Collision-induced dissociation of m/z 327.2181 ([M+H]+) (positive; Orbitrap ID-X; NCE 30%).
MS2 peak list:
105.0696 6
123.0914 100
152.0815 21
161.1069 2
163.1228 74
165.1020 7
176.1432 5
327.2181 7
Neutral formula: C19H26N4O. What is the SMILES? Cc1n[nH]c(C)c1C(C)CC(=O)N1CCN(c2ccccc2)CC1.
